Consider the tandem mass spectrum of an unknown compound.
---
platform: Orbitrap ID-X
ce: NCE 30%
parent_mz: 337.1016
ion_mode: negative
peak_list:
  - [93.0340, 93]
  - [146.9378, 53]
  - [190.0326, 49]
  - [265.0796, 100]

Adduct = [M-H]-
Formula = C19H18N2O2S
Smiles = Cc1nc(-c2ccc(NC(=O)C(C)Oc3ccccc3)cc2)cs1
